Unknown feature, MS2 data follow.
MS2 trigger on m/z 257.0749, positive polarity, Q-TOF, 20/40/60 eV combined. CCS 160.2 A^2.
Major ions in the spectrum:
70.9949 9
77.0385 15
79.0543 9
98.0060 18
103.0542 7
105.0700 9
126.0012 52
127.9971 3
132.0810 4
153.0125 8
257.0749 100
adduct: [M+H]+
precursor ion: C14H13N2OS+
fragments: 153.0125 C6H5N2OS+, 105.0700 C8H9+, 103.0542 C8H7+, 79.0543 C6H7+, 77.0385 C6H5+
formula: C14H12N2OS
smiles: n1cnc(Oc2cccc(CC)c2)c2sccc12
